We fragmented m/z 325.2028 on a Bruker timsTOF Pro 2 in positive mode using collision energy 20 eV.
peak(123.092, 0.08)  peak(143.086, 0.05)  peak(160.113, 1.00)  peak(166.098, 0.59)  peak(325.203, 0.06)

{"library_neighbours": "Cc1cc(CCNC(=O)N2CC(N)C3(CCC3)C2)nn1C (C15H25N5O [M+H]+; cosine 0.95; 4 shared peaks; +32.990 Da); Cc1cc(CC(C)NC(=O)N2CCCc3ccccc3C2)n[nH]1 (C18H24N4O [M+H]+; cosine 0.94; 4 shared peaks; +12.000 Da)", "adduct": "[M+H]+", "formula": "C19H24N4O", "smiles": "Cc1cc(CC(C)NC(=O)N2Cc3ccccc3C3(CC3)C2)n[nH]1"}
